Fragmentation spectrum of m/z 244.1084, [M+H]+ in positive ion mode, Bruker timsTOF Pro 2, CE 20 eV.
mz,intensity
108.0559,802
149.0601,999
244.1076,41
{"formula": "C13H13N3O2", "fragments": "149.0601 C9H9O2+, 108.0559 C5H6N3+", "rdbe": "9", "smiles": "c1cnc(NCc2ccc3c(c2)OCCO3)nc1"}
